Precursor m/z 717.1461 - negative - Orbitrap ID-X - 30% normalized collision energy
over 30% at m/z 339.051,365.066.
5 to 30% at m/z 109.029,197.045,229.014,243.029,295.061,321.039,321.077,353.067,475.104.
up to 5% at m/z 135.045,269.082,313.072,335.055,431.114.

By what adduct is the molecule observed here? [M-H]-. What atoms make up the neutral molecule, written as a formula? C36H30O16. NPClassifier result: Shikimates and Phenylpropanoids; Lignans; Neolignans. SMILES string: O=C(OC(Cc1ccc(O)c(O)c1)C(=O)O)C1=Cc2cc(O)c(O)cc2C(c2ccc(O)c(O)c2)C1C(=O)OC(Cc1ccc(O)c(O)c1)C(=O)O. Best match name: Rabdosiin.
